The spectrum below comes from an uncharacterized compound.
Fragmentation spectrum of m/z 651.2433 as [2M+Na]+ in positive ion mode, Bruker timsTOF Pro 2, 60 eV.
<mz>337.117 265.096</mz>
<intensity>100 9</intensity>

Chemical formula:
C17H18N2O4
Give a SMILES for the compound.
CCOC(=O)c1cc(NC(=O)C2CCCO2)c2ccccc2n1
So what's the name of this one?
ethyl 4-(oxolane-2-amido)quinoline-2-carboxylate
